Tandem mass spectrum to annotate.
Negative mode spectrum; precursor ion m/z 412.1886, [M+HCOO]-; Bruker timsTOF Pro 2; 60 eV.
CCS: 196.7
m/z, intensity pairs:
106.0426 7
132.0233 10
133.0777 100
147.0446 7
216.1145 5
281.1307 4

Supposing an [M+HCOO]- ion, M works out to 412.1886 - 44.9982 = 367.1904 Da.
Of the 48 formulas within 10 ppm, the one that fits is C21H25N3O3 (+2.2 ppm, RDBE 11).
MS2 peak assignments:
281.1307 C17H17N2O2-, loss of C5H9NO3
216.1145 C12H14N3O-, loss of C10H12O4
147.0446 C9H7O2-, loss of C13H19N3O3
133.0777 C8H9N2-, loss of C14H17NO5
Compound: c1(CC(=O)N2CCc3ccc(NC(=O)CC(C)N)cc32)cccc(OC)c1; Formula: C21H25N3O3
